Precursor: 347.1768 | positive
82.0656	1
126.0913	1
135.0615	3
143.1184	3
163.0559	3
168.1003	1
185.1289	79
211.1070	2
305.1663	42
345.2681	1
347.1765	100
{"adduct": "[M+H]+", "neutral_mass": "346.1693", "candidate_formulas": "C19H23FN2O3 (+0.7 ppm), C14H27ClN6S (-3.2 ppm), C15H19FN8O (+8.5 ppm), C11H24F2N4O6 (+9.0 ppm); 53 CHNOPSFCl formulas within 10 ppm", "formula": "C19H23FN2O3", "fragments": "305.1663 C17H22FN2O2+; 185.1289 C9H17N2O2+; 135.0615 C9H8F+", "neutral_losses": "C2H2O (ketene) to 305.1663", "smiles": "CC(=O)N1CCOC2CCN(C(=O)CC=Cc3ccccc3F)CC21", "name": "1-{4-acetyl-octahydro-2H-pyrido[4,3-b][1,4]oxazin-6-yl}-4-(2-fluorophenyl)but-3-en-1-one", "instrument": "Bruker timsTOF Pro 2", "collision_energy": "20 eV", "ccs": "182.4"}
